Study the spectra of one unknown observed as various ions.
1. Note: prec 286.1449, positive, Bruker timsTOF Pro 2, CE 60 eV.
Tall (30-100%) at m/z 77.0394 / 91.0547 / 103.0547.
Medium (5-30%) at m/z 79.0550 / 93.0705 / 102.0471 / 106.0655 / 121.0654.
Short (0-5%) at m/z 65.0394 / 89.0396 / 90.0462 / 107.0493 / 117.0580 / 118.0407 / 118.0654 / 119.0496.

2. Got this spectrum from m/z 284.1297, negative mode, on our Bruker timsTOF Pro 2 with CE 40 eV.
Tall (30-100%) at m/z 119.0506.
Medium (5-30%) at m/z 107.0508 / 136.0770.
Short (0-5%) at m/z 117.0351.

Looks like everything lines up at 285.1376 from 286.1449 as [M+H]+, 285.1370 from 284.1297 as [M-H]- neutral.
- Molecular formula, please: C17H19NO3
- Interpreted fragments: from the [M-H]- precursor, 136.0770 C8H10NO-, 119.0506 C8H7O-, 117.0351 C8H5O-, 107.0508 C7H7O-
- Putative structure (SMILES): COC(C(=O)NCCc1ccccc1O)c1ccccc1
- Which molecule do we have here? N-[2-(2-hydroxyphenyl)ethyl]-2-methoxy-2-phenylacetamide
